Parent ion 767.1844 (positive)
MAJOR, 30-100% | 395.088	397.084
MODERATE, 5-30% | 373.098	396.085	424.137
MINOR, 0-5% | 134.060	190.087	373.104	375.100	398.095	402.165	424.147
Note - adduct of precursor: [2M+Na]+. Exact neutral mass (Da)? 372.0989. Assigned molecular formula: C18H17ClN4O3. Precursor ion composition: C36H34Cl2N8NaO6+. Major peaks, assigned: 395.088 C18H17ClN4NaO3+. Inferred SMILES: CCCN(Cc1nc2cc(Cl)ccc2c(=O)[nH]1)C(=O)c1cc[nH]c(=O)c1. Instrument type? Bruker timsTOF Pro 2. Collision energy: stepped 20/40/60 eV. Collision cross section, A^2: 272.2.
